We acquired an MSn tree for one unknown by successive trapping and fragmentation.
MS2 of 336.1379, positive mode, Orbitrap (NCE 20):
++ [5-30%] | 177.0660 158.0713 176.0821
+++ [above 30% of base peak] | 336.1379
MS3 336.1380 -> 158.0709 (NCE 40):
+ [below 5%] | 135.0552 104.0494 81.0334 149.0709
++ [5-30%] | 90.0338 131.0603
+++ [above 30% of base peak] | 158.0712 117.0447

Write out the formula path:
C16H22N3O3S+ -(C7H14O3S)-> C9H8N3+
Q: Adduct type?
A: [M+H]+
Q: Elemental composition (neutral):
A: C16H21N3O3S
Q: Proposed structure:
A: Cn1cnc2cc(C(=O)NS(=O)(=O)CC3CCCCC3)ccc21
